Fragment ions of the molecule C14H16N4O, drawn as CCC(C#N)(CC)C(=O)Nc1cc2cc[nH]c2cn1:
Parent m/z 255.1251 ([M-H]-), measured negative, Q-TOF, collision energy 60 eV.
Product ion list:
dominant (>30%): 115.030, 158.035
intermediate (5-30%): 74.003, 129.033, 130.041
